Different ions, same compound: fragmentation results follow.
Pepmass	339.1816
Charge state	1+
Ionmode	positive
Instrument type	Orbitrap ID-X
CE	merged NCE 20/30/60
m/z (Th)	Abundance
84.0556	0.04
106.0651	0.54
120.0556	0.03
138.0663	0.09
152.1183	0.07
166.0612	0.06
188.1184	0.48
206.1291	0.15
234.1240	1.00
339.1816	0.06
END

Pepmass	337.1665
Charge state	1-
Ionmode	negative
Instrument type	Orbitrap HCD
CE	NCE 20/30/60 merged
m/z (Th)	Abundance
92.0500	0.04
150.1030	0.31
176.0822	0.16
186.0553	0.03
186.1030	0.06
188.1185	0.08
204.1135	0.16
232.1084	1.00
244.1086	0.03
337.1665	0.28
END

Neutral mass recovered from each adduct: 338.1743 from 339.1816 as [M+H]+; 338.1738 from 337.1665 as [M-H]-.
FORMULA: C19H22N4O2
FRAGMENTS: from the [M+H]+ precursor, 234.1240 C12H16N3O2+; 206.1291 C11H16N3O+; 188.1184 C11H14N3+; 138.0663 C6H8N3O+; 106.0651 C7H8N+
SMILES: O=C(Nc1cc(C2CCCC2)[nH]n1)C1CC(=O)N(c2ccccc2)C1
